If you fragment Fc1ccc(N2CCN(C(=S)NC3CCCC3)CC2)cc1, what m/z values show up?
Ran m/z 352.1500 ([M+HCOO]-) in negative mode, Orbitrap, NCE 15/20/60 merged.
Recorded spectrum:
+++ >30%: [306.1451 [C16H21FN3S-]]
++ 5-30%: [179.0985 [C10H12FN2-], 44.9977]
+ <5%: [110.0404]
